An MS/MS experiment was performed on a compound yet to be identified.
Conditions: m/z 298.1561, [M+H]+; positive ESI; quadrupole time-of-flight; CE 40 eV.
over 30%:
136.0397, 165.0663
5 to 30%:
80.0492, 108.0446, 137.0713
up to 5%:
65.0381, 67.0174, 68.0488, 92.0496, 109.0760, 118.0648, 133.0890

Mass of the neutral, [M+H]+ basis: 298.1561 - 1.0073 = 297.1488 Da
Tolerance 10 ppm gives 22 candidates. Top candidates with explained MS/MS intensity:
C14H20FN3O3 -0.2 ppm, 94%
C15H24NO3P -1.9 ppm, 46%
C16H24ClNO2 -2.5 ppm, 46%
C17H19N3O2 +3.7 ppm, 94%
C14H23N3O2S -7.7 ppm, 94%
Equal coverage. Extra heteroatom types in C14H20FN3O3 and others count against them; C17H19N3O2 stands (+3.7 ppm, RDBE 10).
Annotated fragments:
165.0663 C8H9N2O2+, loss of C9H11N
137.0713 C7H9N2O+, loss of C10H11NO
136.0397 C7H6NO2+, loss of C10H14N2
108.0446 C6H6NO+, loss of C11H14N2O
92.0496 C6H6N+, loss of C11H14N2O2
Proposed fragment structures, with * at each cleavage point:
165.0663 *C(=O)c1c(C)c(C)nn(C)c1=O
137.0713 *c1c(C)c(C)nn(C)c1=O
In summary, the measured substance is c12ccccc1N(C(=O)c1c(C)c(C)nn(C)c1=O)CC2C, of composition C17H19N3O2.
